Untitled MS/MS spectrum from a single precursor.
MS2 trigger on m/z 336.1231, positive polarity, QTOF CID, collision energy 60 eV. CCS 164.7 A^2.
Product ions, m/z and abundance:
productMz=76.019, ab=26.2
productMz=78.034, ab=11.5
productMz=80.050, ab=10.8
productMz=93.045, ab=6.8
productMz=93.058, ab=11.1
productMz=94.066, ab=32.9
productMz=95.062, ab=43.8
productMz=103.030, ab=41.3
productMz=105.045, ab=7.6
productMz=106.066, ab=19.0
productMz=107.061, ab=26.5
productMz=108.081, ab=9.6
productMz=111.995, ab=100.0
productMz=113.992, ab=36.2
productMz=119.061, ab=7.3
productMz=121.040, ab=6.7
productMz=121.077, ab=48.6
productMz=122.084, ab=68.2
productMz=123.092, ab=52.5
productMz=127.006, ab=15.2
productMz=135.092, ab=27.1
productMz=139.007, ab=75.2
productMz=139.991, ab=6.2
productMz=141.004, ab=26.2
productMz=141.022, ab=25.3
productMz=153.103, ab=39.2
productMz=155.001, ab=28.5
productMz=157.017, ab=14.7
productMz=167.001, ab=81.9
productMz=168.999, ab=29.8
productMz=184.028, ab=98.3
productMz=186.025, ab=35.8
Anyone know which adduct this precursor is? [M+H]+. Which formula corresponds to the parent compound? C15H18ClN5O2. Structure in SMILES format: Cn1nccc1C1OCCC1CNc1ncc(C(N)=O)cc1Cl.
